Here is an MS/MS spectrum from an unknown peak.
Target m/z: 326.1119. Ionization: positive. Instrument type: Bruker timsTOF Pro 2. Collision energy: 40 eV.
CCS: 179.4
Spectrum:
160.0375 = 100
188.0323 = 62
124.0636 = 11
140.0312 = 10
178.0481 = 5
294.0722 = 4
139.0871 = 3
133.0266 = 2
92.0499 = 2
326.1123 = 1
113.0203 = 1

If [M+H]+ is correct, the neutral compound is 326.1119 - 1.0073 = 325.1046 Da.
Exam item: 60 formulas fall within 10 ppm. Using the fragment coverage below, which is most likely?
C10H12FN9O3 -0.3 ppm, 100%
C8H14F3N9S +0.4 ppm, 100%
C12H15F4N3O3 -1.0 ppm, 100%
C15H14F3N3O2 +2.5 ppm, 100%
C13H11N9O2 +3.2 ppm, 100%
Although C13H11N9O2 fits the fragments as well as C15H14F3N3O2 does, the formula is C15H14F3N3O2 (+2.5 ppm, RDBE 9).
Peak-by-peak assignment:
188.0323 C8H5F3NO+, loss of C7H10N2O
160.0375 C7H5F3N+, loss of C8H10N2O2
140.0312 C7H4F2N+, loss of C8H11FN2O2
124.0636 C6H8N2O+, loss of C9H7F3NO
Fragments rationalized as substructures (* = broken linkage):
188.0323 *C(=O)c1cc(C(F)(F)F)cnc1C
160.0375 *c1cc(C(F)(F)F)cnc1C
Matched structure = N-(2-methoxy-5-methylpyridin-3-yl)-2-methyl-5-(trifluoromethyl)pyridine-3-carboxamide, C15H14F3N3O2, COc1ncc(C)cc1NC(=O)c1cc(C(F)(F)F)cnc1C
